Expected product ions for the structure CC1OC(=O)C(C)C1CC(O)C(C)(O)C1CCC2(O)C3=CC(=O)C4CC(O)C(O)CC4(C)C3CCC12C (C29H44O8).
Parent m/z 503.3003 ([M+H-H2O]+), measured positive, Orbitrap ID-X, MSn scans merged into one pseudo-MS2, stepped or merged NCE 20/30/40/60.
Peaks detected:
(93.0696;7)  (109.0642;7)  (111.0801;9)  (139.0751;5)  (145.1009;8)  (157.0854;11)  (165.0698;18)  (173.0960;5)  (225.1272;7)  (265.1586;6)  (283.1694;58)  (301.1798;100)  (329.2111;7)  (467.2780;8)  (485.2898;37)  (503.3005;9)
